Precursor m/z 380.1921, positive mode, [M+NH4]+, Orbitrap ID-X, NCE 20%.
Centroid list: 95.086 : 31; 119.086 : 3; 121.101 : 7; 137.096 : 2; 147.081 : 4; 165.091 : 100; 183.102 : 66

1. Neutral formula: C16H26O9
2. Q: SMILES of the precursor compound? CC1=C(COC2OC(CO)C(O)C(O)C2O)C(C(CO)C(=O)O)CC1
